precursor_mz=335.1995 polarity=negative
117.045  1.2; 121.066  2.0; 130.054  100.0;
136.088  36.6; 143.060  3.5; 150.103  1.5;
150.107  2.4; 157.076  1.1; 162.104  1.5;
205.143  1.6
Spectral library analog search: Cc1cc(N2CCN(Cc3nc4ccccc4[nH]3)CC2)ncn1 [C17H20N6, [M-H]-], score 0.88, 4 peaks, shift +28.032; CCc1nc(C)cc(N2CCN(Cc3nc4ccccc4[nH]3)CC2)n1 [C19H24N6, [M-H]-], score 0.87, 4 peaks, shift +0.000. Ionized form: [M-H]-. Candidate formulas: C16H33O5P (+0.6 ppm), C19H24N6 (+1.6 ppm), C16H30F2N2OS (+6.2 ppm); 26 CHNOPSFCl formulas within 10 ppm. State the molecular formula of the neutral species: C19H24N6. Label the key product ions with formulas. 143.060 C9H7N2-, 136.088 C7H10N3-, 130.054 C8H6N2-. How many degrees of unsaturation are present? 11. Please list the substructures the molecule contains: tertiary amine; benzene ring; piperazine; imidazole; pyrimidine. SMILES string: CC(C)c1cc(N2CCN(Cc3nc4ccccc4[nH]3)CC2)ncn1. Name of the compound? 2-({4-[6-(propan-2-yl)pyrimidin-4-yl]piperazin-1-yl}methyl)-1H-1,3-benzodiazole. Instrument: Bruker timsTOF Pro 2. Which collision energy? 60 eV. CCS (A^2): 193.9.
